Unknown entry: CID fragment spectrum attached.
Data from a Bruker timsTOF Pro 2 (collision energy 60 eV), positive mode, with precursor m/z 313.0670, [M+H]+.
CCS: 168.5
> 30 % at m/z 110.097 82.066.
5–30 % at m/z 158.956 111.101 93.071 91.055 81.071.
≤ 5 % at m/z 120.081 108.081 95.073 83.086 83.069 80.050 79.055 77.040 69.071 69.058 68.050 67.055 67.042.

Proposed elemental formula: C12H17BrN4O. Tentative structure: O=C(NCc1[nH]ncc1Br)C12CCCC1NCC2.
